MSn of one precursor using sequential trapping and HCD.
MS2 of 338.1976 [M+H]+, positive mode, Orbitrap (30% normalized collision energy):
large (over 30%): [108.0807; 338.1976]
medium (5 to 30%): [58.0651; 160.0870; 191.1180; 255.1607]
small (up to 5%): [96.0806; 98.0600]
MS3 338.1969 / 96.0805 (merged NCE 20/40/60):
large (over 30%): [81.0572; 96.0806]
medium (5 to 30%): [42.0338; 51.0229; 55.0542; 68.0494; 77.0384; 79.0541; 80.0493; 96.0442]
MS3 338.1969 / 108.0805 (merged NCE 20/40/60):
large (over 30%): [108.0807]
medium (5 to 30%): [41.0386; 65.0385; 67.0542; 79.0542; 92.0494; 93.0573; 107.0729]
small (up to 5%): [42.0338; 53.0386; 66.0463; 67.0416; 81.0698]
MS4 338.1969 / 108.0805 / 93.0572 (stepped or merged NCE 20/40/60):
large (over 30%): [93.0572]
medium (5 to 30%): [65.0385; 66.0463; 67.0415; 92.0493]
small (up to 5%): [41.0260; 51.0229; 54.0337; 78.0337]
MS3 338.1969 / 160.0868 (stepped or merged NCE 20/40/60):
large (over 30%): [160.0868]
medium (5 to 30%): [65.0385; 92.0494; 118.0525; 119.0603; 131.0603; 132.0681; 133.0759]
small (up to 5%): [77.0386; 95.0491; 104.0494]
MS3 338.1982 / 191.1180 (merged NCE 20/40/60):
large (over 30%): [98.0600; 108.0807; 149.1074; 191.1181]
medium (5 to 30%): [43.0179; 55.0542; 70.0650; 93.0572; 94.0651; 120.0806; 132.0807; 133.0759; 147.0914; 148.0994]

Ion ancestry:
C19H24N5O+, minus C13H14N4O gives C6H10N+
C19H24N5O+, minus C12H14N4O gives C7H10N+, minus CH3 gives C6H7N+
C19H24N5O+, minus C10H14N2O gives C9H10N3+
C19H24N5O+, minus C8H9N3 gives C11H15N2O+
formula	C19H23N5O
smiles	c1ccc2c(c1)nc(N1CC3CN(Cc4cc(C)on4)CC3C1)n2C
